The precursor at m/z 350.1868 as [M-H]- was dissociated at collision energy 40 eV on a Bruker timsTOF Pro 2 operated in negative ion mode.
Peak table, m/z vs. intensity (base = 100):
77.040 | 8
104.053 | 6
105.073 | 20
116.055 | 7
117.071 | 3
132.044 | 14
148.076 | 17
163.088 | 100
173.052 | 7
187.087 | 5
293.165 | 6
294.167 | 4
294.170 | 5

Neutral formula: C21H25N3O2. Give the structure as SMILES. CNC(=O)C(NC(=O)CN1CCC(c2ccccc2)C1)c1ccccc1.
